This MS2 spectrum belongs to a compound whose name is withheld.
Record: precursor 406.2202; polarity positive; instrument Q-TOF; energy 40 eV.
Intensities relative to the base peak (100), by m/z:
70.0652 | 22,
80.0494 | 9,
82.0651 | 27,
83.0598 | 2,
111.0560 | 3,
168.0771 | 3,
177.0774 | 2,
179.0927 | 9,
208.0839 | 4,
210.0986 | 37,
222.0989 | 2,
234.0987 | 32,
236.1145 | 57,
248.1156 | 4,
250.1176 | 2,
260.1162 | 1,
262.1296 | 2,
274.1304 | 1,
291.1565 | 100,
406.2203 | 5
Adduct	[M+H]+
Neutral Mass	405.2125
Precursor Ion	C18H28N7O4+
Fragments	291.1565 C13H19N6O2+, 236.1145 C10H14N5O2+, 234.0987 C10H12N5O2+, 210.0986 C8H12N5O2+, 82.0651 C5H8N+
Formula	C18H27N7O4
Groups	amide, tertiary amine, aniline nitrogen, piperazine, morpholine, imidazole, pyrimidine
Smiles	Cn1c(=O)c2c(nc(N3CCN(CC(=O)N4CCOCC4)CC3)n2C)n(C)c1=O
Name	1,3,7-trimethyl-8-{4-[2-(morpholin-4-yl)-2-oxoethyl]piperazin-1-yl}-2,3,6,7-tetrahydro-1H-purine-2,6-dione
